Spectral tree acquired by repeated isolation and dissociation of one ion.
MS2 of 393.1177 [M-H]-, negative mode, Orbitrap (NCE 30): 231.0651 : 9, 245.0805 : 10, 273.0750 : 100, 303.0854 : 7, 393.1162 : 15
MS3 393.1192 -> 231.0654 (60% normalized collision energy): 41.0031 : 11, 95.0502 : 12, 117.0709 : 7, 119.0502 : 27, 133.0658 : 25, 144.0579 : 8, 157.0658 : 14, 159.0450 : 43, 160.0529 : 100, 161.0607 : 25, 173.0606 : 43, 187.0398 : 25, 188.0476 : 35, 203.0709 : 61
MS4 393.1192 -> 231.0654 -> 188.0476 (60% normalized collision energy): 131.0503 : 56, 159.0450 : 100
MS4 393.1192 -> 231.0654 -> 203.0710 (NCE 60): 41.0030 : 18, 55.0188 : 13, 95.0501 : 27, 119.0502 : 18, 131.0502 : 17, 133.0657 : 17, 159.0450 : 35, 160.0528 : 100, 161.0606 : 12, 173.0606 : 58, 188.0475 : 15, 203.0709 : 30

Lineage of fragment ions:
C19H21O9- -(C6H10O5)-> C13H11O4- -(C2H3O)-> C11H8O3-
C19H21O9- -(C6H10O5)-> C13H11O4- -(CO)-> C12H11O3-
Q: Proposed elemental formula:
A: C19H22O9
Q: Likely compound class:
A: Organic oxygen compounds > Organooxygen compounds > Carbohydrates and carbohydrate conjugates
Q: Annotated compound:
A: Aloeresin B
Q: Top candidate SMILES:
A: CC(=O)Cc1cc(=O)c2c(C)cc(O)c(C3OC(CO)C(O)C(O)C3O)c2o1
